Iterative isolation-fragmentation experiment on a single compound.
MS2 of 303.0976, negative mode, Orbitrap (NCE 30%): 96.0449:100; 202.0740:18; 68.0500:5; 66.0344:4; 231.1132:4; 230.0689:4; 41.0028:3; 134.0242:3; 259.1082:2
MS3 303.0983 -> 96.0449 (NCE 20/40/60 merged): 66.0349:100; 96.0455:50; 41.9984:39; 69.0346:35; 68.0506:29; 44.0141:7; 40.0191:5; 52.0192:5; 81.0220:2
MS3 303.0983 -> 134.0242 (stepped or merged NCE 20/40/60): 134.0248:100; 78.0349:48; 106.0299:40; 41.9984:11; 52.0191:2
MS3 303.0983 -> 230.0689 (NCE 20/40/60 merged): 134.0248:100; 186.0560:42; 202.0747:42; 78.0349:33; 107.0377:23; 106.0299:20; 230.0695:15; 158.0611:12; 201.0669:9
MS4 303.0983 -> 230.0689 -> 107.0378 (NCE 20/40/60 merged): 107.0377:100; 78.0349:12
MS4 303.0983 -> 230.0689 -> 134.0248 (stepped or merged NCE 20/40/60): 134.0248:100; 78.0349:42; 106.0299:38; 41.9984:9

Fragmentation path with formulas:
C15H15N2O5- -(C10H9NO4)-> C5H6NO-
C15H15N2O5- -(C8H11NO3)-> C7H4NO2-
C15H15N2O5- -(C3H5O2)-> C12H10N2O3- -(C6H5NO2)-> C6H5NO-
C15H15N2O5- -(C3H5O2)-> C12H10N2O3- -(C5H6NO)-> C7H4NO2-
adduct: [M-H]-
formula: C15H16N2O5
smiles: C(Cc1ocnc1C(=O)O)C(=O)Nc1ccc(OCC)cc1
